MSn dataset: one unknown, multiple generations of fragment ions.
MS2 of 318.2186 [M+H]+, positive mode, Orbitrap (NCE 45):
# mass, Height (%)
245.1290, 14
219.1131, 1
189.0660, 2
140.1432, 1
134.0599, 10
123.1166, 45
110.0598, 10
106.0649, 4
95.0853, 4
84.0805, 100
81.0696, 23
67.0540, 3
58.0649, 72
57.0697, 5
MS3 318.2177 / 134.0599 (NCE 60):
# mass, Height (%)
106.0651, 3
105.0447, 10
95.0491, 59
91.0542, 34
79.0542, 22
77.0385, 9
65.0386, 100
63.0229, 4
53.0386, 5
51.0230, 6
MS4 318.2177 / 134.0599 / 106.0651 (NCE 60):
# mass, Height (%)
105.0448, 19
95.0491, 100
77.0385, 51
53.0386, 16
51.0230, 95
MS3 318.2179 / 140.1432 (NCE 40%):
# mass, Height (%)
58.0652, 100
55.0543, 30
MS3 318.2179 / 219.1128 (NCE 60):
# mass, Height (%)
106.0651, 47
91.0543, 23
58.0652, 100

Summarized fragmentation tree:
C18H28N3O2+, minus C10H20N2O gives C8H8NO+, minus CO gives C7H8N+
C18H28N3O2+, minus C9H10N2O2 gives C9H18N+
C18H28N3O2+, minus C6H13N gives C12H15N2O2+
1. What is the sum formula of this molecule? C18H27N3O2
2. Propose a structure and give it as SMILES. C1(NC(=O)C(=O)Nc2ccc(C)cc2)CC(C)(C)NC(C)(C)C1
